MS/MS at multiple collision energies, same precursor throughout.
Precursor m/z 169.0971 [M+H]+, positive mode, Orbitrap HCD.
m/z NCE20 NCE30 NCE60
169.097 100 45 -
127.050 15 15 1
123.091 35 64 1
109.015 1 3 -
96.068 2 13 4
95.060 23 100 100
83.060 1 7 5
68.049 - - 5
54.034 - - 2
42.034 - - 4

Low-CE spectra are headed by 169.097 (C8H13N2O2+); high-CE spectra are headed by 95.060 (C5H7N2+).
So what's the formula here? C8H12N2O2
Structure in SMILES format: CC(Cc1ccnn1C)C(=O)O
